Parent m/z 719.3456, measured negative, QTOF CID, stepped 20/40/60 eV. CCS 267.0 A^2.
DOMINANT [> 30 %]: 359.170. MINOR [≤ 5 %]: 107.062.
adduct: [2M-H]-
formula: C19H22F2N4O
smiles: O=C(NC1CCN(Cc2ccc(F)c(F)c2)CC1)c1cc(C2CC2)[nH]n1
name: 5-cyclopropyl-N-{1-[(3,4-difluorophenyl)methyl]piperidin-4-yl}-1H-pyrazole-3-carboxamide
